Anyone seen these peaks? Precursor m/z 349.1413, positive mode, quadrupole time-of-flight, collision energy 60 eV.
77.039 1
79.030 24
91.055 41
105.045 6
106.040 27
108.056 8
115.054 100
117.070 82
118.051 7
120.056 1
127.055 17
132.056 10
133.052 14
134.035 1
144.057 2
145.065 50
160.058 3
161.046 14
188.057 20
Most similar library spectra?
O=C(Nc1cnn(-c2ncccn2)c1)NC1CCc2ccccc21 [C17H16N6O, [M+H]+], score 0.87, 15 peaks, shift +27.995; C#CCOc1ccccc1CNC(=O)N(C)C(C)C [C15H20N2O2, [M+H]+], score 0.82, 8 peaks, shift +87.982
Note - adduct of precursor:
[M+H]+
Anyone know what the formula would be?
C18H16N6O2
If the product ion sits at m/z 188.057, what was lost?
C10H11NO
Identify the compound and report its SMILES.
CC(NC(=O)Nc1cnn(-c2ncccn2)c1)c1cc2ccccc2o1
